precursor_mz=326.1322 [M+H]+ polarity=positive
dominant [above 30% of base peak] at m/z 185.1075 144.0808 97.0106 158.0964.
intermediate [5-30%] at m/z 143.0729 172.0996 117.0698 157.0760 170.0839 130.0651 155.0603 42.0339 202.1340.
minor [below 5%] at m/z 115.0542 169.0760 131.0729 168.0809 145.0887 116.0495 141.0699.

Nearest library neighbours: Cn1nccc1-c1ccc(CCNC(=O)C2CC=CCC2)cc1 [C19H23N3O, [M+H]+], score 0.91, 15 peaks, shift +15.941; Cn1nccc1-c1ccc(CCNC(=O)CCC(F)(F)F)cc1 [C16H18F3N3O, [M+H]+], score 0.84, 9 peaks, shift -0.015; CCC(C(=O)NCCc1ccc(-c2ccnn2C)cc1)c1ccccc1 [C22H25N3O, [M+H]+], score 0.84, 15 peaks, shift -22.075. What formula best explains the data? C18H19N3OS. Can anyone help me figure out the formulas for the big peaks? 185.1075 C12H13N2+, 172.0996 C11H12N2+, 170.0839 C11H10N2+, 157.0760 C10H9N2+, 144.0808 C10H10N+, 143.0729 C10H9N+, 130.0651 C9H8N+, 97.0106 C5H5S+. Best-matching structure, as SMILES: Cn1cc(-c2ccc(CCNC(=O)Cc3ccsc3)cc2)cn1. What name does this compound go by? N-{2-[4-(1-methyl-1H-pyrazol-4-yl)phenyl]ethyl}-2-(thiophen-3-yl)acetamide. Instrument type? Orbitrap ID-X. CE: NCE 60.
